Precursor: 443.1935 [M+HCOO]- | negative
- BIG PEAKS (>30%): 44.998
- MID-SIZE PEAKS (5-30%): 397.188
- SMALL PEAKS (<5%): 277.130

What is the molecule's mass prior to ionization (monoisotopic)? 398.1954
Formula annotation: C21H26N4O4
Composition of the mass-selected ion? C22H27N4O6-
Please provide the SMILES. COc1cccc(OC)c1C(=O)NCc1cccnc1N1CCC(C(N)=O)CC1
Instrument: Orbitrap ID-X
Collision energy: NCE 20
